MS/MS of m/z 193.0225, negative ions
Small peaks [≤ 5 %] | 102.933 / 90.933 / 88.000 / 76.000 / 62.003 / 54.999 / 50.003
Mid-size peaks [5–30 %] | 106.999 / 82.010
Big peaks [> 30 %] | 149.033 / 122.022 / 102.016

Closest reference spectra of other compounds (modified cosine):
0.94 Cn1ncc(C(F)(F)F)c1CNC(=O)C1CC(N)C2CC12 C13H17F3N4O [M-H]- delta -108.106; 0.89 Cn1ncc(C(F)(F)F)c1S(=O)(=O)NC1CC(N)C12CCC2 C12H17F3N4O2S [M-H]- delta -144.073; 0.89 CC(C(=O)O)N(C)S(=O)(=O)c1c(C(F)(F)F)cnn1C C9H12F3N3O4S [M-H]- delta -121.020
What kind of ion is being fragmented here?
[M-H]-
Empirical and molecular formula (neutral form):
C6H5F3N2O2
Note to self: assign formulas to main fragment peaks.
149.033 C5H4F3N2-
Which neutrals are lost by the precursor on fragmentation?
CO2 (carbon dioxide) to 149.033
Key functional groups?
carboxylic acid, pyrazole, trifluoromethyl
Which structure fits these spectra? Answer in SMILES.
Cn1ncc(C(F)(F)F)c1C(=O)O
MS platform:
Orbitrap ID-X, MSn scans merged into one pseudo-MS2
Energy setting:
NCE 15/20/40/60 merged
